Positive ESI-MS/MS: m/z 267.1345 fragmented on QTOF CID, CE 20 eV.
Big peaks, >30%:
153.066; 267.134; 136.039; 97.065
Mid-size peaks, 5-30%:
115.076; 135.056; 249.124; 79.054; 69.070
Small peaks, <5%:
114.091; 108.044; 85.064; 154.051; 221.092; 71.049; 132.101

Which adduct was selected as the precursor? [M+H]+. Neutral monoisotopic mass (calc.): 266.1267. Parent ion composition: C13H19N2O4+. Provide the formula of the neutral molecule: C13H18N2O4. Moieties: amide, alcohol, pyridine. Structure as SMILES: Cc1cnc(C(=O)NC2(CCO)CCOC2)c(O)c1. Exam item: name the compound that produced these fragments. 3-hydroxy-N-[3-(2-hydroxyethyl)oxolan-3-yl]-5-methylpyridine-2-carboxamide.
